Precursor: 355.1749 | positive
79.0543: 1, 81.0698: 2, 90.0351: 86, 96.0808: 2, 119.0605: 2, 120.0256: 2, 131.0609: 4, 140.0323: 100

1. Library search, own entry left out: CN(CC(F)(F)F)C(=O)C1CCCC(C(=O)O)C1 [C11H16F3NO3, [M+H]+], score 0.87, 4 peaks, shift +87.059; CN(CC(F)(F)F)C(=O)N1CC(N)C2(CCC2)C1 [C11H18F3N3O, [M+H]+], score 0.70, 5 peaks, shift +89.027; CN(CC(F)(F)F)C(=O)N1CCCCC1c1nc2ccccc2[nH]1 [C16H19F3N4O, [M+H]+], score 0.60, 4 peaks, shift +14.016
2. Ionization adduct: [M+H]+
3. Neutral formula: C17H21F3N4O
4. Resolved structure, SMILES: N(C)(CC(F)(F)F)C(=O)N1CCCC(Cn2cnc3ccccc32)C1
5. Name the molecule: 3-[(1H-1,3-benzodiazol-1-yl)methyl]-N-methyl-N-(2,2,2-trifluoroethyl)piperidine-1-carboxamide
6. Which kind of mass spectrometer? Bruker timsTOF Pro 2
7. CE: 60 eV
8. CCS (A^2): 178.8
